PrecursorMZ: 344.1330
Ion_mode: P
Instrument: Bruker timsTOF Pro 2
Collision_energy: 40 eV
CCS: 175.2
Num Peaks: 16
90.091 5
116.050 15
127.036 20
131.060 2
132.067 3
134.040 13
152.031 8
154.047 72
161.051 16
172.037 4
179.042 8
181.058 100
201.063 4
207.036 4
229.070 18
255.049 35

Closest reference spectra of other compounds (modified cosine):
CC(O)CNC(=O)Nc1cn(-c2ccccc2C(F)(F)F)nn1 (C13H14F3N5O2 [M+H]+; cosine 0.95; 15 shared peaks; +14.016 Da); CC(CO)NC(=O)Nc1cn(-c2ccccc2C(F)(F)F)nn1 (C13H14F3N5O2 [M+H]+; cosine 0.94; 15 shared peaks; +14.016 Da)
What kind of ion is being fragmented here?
[M+H]+
Which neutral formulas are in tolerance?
C14H16F3N5O2 (+0.3 ppm), C15H20F2N3O2P (-1.2 ppm), C20H14FN5 (+7.0 ppm), C12H15F6N5 (+7.5 ppm), C10H21N3O10 (+8.8 ppm); 57 CHNOPSFCl formulas within 10 ppm
Assigned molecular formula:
C14H16F3N5O2
Report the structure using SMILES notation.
CCC(CO)NC(=O)Nc1cn(-c2ccccc2C(F)(F)F)nn1
Give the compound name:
3-[(2S)-1-hydroxybutan-2-yl]-1-{1-[2-(trifluoromethyl)phenyl]-1H-1,2,3-triazol-4-yl}urea
